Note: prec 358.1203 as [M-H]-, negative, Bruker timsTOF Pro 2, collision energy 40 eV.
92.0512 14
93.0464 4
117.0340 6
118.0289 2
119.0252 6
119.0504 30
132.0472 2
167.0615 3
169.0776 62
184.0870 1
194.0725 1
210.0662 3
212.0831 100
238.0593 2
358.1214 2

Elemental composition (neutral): C21H17N3O3. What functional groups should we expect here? amide, benzene ring, pyridine. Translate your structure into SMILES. c1cnccc1NC(=O)c1cccc(NC(=O)C2Cc3ccccc3O2)c1. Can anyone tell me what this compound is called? N-{3-[(pyridin-4-yl)carbamoyl]phenyl}-2,3-dihydro-1-benzofuran-2-carboxamide.
